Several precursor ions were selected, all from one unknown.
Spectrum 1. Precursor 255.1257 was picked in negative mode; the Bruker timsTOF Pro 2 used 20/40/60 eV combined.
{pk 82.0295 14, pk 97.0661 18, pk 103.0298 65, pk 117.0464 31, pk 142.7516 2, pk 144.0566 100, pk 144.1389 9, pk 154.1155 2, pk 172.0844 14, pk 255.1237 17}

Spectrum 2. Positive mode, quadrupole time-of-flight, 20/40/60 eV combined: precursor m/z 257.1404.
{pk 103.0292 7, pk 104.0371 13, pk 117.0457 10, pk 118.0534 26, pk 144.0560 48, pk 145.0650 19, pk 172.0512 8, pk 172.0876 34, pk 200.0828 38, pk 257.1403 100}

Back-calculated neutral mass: 256.1330 from 255.1257 as [M-H]-; 256.1331 from 257.1404 as [M+H]+.
What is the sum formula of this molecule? C14H16N4O
Write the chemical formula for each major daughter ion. from the [M+H]+ precursor, 200.0828 C11H10N3O+; 172.0876 C10H10N3+; 144.0560 C8H6N3+; 118.0534 C7H6N2+; 104.0371 C6H4N2+
Name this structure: 1-(6-cyanopyridin-3-yl)-N-cyclopropylpyrrolidine-2-carboxamide
SMILES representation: N#Cc1ccc(N2CCCC2C(=O)NC2CC2)cn1
